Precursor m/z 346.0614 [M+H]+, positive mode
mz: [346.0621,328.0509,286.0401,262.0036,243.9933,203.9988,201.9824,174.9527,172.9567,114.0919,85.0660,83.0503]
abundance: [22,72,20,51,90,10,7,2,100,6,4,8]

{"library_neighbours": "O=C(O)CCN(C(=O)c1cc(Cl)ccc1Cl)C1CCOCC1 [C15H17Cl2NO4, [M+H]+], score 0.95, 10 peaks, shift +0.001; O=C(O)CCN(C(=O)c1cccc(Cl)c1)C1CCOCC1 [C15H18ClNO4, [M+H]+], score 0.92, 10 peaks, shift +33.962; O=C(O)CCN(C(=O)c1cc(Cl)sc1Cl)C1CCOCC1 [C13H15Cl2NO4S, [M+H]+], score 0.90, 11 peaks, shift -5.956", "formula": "C15H17Cl2NO4", "fragments": "328.0509 C15H16Cl2NO3+; 286.0401 C13H14Cl2NO2+; 262.0036 C10H10Cl2NO3+; 243.9933 C10H8Cl2NO2+; 203.9988 C8H8Cl2NO+; 201.9824 C8H6Cl2NO+; 172.9567 C7H3Cl2O+; 83.0503 C5H7O+", "neutral_losses": "H2O (water) to 328.0509; C2H4O2 (acetic acid) to 286.0401", "smiles": "O=C(O)CCN(C(=O)c1cccc(Cl)c1Cl)C1CCOCC1", "instrument": "Bruker timsTOF Pro 2", "collision_energy": "20 eV", "ccs": "171.6"}
